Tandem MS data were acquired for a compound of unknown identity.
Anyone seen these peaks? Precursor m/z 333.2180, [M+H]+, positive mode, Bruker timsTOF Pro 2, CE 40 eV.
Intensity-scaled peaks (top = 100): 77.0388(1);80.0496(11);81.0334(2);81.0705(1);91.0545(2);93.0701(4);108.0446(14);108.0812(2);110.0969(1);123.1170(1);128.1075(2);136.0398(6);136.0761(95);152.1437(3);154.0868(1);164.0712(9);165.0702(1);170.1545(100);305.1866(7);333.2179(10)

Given [M+H]+, one obtains M = 333.2180 - 1.0073 = 332.2107 Da.
10 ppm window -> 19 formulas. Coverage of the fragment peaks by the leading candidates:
C12H28N8OS +0.1 ppm, 93%
C19H28N2O3 +2.2 ppm, 99%
C13H29N6O2P +5.3 ppm, 94%
C12H25FN8O2 +6.8 ppm, 91%
The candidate C19H28N2O3 wins on explained fragment intensity; error +2.2 ppm, RDBE 7.
Given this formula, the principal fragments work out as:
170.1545 C10H20NO+, loss of C9H9NO2
164.0712 C9H10NO2+, loss of C10H19NO
136.0761 C8H10NO+, loss of C11H19NO2
108.0446 C6H6NO+, loss of C13H23NO2
80.0496 C5H6N+, loss of C14H23NO3
For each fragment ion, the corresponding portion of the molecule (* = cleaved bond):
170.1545 *N1CCC(C2CCCCO2)CC1
164.0712 *C(=O)Cc1cccc(OCC)n1
136.0761 *Cc1cccc(OCC)n1
ID: CCOc1cccc(CC(=O)N2CCC(C3CCCCO3)CC2)n1  FORMULA: C19H28N2O3
